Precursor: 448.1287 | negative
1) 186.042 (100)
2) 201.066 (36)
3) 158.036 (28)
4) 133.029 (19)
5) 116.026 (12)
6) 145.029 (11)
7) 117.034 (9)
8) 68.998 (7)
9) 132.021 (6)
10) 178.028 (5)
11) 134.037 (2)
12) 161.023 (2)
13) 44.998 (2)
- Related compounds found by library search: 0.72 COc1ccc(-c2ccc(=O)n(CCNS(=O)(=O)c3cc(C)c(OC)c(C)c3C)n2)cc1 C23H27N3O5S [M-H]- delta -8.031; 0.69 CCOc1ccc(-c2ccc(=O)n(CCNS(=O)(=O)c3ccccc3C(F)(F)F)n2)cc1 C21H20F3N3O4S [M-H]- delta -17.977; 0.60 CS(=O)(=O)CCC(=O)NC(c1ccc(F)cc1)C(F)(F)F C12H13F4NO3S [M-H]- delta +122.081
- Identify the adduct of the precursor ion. [M-H]-
- Neutral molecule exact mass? 449.1363
- Candidate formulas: C22H19F4N3O3 (-0.6 ppm), C18H27NO10S (+0.9 ppm), C16H33Cl2N3O3S2 (+4.3 ppm), C27H25ClFNS (-4.6 ppm), C14H27NO15 (-4.7 ppm); 120 CHNOPSFCl formulas within 5 ppm
- Composition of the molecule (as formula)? C22H19F4N3O3
- Formula, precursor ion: C22H18F4N3O3-
- For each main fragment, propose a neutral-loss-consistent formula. 178.028 C7H4F4N-; 158.036 C8H4N3O-
- Molecular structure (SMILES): COc1ccc(-c2ccc(=O)n(CCCC(=O)Nc3ccc(F)c(C(F)(F)F)c3)n2)cc1
- Instrument: Orbitrap ID-X
- Energy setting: NCE 60%
